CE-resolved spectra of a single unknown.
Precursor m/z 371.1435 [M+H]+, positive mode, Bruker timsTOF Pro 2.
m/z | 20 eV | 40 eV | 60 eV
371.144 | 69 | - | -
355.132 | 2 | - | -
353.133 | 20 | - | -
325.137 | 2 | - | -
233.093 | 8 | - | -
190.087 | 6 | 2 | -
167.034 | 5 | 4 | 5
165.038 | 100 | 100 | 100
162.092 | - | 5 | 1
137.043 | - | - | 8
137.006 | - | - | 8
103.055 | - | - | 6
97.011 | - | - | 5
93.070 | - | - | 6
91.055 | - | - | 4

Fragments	353.133 C20H21N2O2S+, 165.038 C9H9OS+
Formula	C20H22N2O3S
Smiles	O(C)c1ccccc1N1CCC(NC(=O)c2cc3c(s2)CCCC3)C1=O
